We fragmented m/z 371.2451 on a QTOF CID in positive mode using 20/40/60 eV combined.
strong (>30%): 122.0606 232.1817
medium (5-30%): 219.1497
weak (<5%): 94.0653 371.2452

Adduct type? [M+H]+
Candidate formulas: C20H35ClN2O2 (-2.4 ppm), C21H30N4O2 (+2.6 ppm), C17H36ClFN2O3 (-5.5 ppm), C15H35FN4O3S (-9.6 ppm); 36 CHNOPSFCl formulas within 10 ppm
Neutral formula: C21H30N4O2
For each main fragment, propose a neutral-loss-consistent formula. 232.1817 C14H22N3+, 219.1497 C13H19N2O+, 122.0606 C7H8NO+
What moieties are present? amide; piperidine
Give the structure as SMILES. Cc1c(C(=O)N(C)CC2CCCCN2C(=O)c2ccn(C)c2C)ccn1C
